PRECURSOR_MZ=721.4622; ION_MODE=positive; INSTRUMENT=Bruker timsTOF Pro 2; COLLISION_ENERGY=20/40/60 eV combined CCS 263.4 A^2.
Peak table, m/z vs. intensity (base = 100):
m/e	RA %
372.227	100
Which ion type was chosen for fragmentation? [2M+Na]+. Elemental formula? C19H31N3O3.
